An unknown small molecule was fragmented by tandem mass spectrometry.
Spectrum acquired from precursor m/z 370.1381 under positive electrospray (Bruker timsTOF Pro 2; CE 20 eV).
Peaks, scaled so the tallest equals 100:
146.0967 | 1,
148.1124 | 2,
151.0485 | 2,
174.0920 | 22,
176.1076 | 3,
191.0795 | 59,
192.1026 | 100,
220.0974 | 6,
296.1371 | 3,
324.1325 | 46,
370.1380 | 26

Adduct [M+H]+ -> M = 370.1381 - 1.0073 = 369.1308 Da
Of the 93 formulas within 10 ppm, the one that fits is C17H18F3N3O3 (+2.2 ppm, RDBE 9).
Working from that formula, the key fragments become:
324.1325 C16H17F3N3O+, loss of formic acid (or H2O + CO) (CH2O2)
220.0974 C12H14NO3+, loss of C5H5F3N2
191.0795 C8H10F3N2+, loss of C9H9NO3
Fragments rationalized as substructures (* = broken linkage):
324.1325 *Cc1cccc(NC(=O)C(C)(C)n2cc(C)c(C(F)(F)F)n2)c1
220.0974 *C(C)(C)C(=O)Nc1cccc(CC(=O)O)c1
191.0795 *C(C)(C)n1cc(C)c(C(F)(F)F)n1
Compound: C(C(=O)O)c1cccc(NC(=O)C(C)(C)n2cc(C)c(C(F)(F)F)n2)c1; Formula: C17H18F3N3O3
